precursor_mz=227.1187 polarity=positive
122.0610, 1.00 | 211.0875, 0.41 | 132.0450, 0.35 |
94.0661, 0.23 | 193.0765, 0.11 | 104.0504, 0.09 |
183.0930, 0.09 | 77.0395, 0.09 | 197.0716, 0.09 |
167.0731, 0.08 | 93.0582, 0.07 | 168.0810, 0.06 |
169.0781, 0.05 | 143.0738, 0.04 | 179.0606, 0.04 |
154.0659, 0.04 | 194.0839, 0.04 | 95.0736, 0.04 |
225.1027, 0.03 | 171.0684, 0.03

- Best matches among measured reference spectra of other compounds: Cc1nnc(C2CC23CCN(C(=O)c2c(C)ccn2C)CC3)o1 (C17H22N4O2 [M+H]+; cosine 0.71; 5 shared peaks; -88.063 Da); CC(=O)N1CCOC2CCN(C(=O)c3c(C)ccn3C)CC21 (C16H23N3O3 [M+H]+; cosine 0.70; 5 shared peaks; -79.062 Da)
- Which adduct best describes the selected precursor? [M+H-CH3OH]+
- State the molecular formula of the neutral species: C15H18N2O2
- Hallmark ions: 77.0395 = phenyl
- Substructure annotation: amide, methoxy, benzene ring
- Please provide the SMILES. COCc1cccc(NC(=O)c2ccc(C)n2C)c1
- Compound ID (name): N-[3-(methoxymethyl)phenyl]-1,5-dimethyl-1H-pyrrole-2-carboxamide
- Instrument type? Bruker timsTOF Pro 2
- CE: 40 eV
